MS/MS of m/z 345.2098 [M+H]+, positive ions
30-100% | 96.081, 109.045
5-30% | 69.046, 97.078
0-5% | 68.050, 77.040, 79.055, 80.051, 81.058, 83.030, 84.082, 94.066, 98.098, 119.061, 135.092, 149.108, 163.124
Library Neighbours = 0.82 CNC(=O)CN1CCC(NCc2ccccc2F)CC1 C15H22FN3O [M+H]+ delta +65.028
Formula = C19H25FN4O
Name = 2-[2-(1-ethyl-1H-imidazol-2-yl)piperidin-1-yl]-N-[(4-fluorophenyl)methyl]acetamide
Smiles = CCn1ccnc1C1CCCCN1CC(=O)NCc1ccc(F)cc1
Instrument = Bruker timsTOF Pro 2
Collision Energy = 60 eV
Ccs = 186.4
